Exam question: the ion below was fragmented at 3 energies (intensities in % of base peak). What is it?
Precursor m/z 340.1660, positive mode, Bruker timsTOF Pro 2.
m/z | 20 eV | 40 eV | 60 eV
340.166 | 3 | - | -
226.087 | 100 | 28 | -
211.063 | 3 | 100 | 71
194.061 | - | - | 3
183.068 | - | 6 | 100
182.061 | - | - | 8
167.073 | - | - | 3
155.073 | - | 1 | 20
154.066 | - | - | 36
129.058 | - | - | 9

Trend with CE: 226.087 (C14H12NO2+) dominant early, 183.068 (C12H9NO+) dominant late.
What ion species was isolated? [M+H]+. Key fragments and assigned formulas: 226.087 C14H12NO2+, 211.063 C13H9NO2+, 183.068 C12H9NO+, 155.073 C11H9N+, 154.066 C11H8N+. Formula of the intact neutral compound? C19H21N3O3. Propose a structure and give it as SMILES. COc1ccccc1Nc1ccccc1C(=O)N1CCC(C(N)=O)C1.
